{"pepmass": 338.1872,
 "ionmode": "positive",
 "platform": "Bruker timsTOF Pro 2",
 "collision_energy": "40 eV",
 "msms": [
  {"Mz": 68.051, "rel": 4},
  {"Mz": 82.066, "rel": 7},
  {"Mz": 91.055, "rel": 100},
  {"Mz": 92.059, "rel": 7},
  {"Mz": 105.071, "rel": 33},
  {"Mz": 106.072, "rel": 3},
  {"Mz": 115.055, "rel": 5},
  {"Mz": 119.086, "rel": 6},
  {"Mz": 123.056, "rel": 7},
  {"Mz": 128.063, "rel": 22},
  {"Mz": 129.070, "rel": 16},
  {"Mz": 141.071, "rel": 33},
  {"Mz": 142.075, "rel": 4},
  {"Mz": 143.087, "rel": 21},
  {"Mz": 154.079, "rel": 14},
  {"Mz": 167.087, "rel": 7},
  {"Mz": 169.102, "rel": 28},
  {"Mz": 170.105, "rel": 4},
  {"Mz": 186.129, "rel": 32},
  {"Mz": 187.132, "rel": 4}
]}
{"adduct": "[M+H]+", "neutral_mass": "337.1790", "precursor_ion": "C20H24N3O2+", "fragments": "186.129 C13H16N+; 169.102 C13H13+; 143.087 C11H11+; 141.071 C11H9+; 129.070 C10H9+; 128.063 C10H8+; 105.071 C8H9+; 91.055 C7H7+", "formula": "C20H23N3O2", "groups": "urea; benzene ring; pyrrolidine", "smiles": "CCc1onc(C)c1NC(=O)N1C2C=C(c3ccccc3)CC1CC2"}
